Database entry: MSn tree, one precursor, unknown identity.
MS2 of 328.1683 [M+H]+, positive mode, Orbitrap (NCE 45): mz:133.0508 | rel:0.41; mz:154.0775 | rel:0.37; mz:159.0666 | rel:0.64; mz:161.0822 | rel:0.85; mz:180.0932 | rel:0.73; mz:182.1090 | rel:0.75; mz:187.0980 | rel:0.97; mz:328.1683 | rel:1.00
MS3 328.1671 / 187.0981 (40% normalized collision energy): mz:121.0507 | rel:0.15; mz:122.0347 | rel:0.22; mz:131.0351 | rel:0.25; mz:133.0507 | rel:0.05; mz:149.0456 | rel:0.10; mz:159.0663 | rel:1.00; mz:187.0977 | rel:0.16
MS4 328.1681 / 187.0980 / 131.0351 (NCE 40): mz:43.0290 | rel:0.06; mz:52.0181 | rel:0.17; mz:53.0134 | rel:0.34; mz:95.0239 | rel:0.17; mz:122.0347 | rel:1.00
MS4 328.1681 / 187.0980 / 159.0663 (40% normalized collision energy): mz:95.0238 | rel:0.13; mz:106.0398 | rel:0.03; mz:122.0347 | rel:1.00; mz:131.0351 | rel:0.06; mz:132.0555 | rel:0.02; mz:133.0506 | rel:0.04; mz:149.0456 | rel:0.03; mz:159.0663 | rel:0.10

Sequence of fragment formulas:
C16H19FN7+, minus C6H8FN3 gives C10H11N4+, minus C4H8 gives C6H3N4+
C16H19FN7+, minus C6H8FN3 gives C10H11N4+, minus C2H4 gives C8H7N4+
{"formula": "C16H18FN7", "smiles": "c1cnc(N2CCCN(c3ncnc(CC)c3F)CC2)nc1C#N", "name": "2-[4-(6-ethyl-5-fluoropyrimidin-4-yl)-1,4-diazepan-1-yl]pyrimidine-4-carbonitrile"}
